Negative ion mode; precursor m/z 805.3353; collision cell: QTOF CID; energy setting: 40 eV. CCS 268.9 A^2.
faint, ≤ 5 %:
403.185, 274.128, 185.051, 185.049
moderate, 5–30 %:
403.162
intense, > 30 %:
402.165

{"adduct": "[2M-H]-", "formula": "C21H23F2N3O3", "rdbe": "11", "smiles": "CC(C)(C)c1ccc(C(=O)NCC(=O)NCC(=O)Nc2ccc(F)c(F)c2)cc1"}
